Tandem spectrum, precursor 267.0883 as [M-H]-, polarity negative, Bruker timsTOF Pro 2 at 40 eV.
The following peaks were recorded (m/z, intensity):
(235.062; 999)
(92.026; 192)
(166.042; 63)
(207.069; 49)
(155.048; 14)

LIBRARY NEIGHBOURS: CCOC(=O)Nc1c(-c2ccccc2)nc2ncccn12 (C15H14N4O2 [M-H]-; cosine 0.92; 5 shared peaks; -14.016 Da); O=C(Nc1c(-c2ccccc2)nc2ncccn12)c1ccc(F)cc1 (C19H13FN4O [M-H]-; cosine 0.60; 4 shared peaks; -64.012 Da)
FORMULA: C14H12N4O2
RDBE: 11
GROUPS: methoxy; carbamate; benzene ring; imidazole; pyrimidine
SMILES: COC(=O)Nc1c(-c2ccccc2)nc2ncccn12
